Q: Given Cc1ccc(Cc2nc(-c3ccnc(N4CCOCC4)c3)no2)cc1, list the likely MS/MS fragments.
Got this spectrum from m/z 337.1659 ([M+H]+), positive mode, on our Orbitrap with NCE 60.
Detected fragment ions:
105.070 / 0.169
119.060 / 0.033
144.056 / 0.024
146.071 / 0.641
161.082 / 0.115
162.066 / 1.000
172.087 / 0.029
188.082 / 0.041
190.097 / 0.152
205.108 / 0.021
206.092 / 0.192
293.140 / 0.161
337.166 / 0.033
